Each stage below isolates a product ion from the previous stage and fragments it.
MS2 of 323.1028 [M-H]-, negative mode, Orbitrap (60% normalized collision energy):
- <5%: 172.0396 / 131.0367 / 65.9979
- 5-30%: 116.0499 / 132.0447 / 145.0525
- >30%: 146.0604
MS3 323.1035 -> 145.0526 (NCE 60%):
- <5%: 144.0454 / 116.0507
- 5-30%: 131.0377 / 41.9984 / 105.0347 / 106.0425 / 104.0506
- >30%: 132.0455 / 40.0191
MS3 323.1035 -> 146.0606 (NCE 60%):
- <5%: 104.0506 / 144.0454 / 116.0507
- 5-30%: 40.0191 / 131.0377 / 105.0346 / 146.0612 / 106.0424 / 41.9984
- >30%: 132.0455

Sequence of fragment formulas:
C18H15N2O4- -(C9H8NO3)-> C9H7NO-
C18H15N2O4- -(C9H7NO3)-> C9H8NO-
Q: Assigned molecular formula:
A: C18H16N2O4
Q: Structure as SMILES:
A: COC(=O)c1cccc(NC(=O)Cc2noc3ccc(C)cc23)c1
